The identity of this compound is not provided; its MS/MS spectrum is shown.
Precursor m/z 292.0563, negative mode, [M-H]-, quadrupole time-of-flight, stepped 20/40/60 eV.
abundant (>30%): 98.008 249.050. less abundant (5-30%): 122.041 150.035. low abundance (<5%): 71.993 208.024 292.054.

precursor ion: C13H11FN3O2S-
formula: C13H12FN3O2S
smiles: Cc1nscc1C(=O)NC(C(N)=O)c1ccc(F)cc1
